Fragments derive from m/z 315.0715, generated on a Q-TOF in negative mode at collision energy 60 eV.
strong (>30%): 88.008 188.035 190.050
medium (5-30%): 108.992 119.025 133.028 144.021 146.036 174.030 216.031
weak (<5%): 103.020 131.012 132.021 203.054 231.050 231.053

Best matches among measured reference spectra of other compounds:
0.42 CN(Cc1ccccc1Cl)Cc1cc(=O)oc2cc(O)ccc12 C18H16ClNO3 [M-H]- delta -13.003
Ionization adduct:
[M-H]-
Composition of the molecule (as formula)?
C12H11F3N4O3
Determine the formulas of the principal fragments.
174.030 C8H4N3O2-; 146.036 C7H4N3O-; 144.021 C7H2N3O-
Can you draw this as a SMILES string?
Cn1c(=O)c2cc(NC(=O)CC(F)(F)F)cnc2n(C)c1=O
Identity:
N-{1,3-dimethyl-2,4-dioxo-1H,2H,3H,4H-pyrido[2,3-d]pyrimidin-6-yl}-3,3,3-trifluoropropanamide
